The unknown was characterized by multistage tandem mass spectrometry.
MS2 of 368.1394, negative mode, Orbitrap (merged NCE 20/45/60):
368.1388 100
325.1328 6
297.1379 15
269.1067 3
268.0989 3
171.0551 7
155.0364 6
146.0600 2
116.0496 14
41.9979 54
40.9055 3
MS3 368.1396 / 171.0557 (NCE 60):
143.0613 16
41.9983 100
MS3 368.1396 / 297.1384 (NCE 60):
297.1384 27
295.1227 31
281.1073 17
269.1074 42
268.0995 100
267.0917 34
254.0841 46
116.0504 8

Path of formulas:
C23H18N3O2-, minus C13H11NO gives C10H7N2O-
C23H18N3O2-, minus C2HNO2 gives C21H17N2-
Adduct	[M-H]-
Formula	C23H19N3O2
Class	Organoheterocyclic compounds > Indoles and derivatives > Indoles
Smiles	O=C1NC(=O)C(c2cn3c4c(cccc24)CCC3)C1c1c[nH]c2ccccc12
Name	Tivantinib
